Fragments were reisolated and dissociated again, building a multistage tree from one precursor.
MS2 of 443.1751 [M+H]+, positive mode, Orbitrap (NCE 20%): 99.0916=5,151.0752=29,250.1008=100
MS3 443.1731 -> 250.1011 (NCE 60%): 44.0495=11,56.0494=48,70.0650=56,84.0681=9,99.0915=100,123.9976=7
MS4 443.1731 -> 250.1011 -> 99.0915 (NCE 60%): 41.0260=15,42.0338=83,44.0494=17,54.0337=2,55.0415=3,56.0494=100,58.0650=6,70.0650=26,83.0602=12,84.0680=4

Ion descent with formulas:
C22H27N4O4S+ -(C10H11NO3)-> C12H16N3OS+ -(C7H5NOS)-> C5H11N2+
- Formula: C22H26N4O4S
- Best-matching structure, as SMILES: COc1ccc(CNC(=O)N2CCN(Cc3nc(-c4ccco4)cs3)CC2)cc1OC
